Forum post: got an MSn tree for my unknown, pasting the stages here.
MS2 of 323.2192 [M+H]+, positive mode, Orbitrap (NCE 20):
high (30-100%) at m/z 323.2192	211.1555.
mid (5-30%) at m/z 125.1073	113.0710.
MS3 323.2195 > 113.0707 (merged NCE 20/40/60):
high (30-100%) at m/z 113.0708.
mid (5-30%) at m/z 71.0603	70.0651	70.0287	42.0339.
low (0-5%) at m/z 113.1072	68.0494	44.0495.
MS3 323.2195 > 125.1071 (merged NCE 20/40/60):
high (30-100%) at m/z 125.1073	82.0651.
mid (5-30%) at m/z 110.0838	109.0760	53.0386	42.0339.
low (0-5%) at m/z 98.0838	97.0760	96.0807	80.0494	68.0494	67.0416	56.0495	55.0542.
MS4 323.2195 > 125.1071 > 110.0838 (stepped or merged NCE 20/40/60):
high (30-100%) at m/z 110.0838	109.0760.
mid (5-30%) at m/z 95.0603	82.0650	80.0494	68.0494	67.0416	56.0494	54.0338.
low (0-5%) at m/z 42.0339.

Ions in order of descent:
C15H27N6O2+ -(C10H18N4O)-> C5H9N2O+
C15H27N6O2+ -(C8H14N4O2)-> C7H13N2+ -(CH3)-> C6H10N2+
formula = C15H26N6O2
smiles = CC(C)c1nc(CN2CCN(CCN3CCNC3=O)CC2)no1
